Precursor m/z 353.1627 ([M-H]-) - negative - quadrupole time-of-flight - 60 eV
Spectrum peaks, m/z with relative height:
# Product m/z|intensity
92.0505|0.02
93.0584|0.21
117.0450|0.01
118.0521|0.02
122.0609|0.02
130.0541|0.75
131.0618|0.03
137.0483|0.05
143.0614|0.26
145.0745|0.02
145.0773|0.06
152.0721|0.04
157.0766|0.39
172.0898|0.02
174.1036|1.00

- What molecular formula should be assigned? C19H22N4O3
- Structure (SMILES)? COC(=O)c1c(C)[nH]c(C(=O)NCCCc2nc3ccccc3[nH]2)c1C
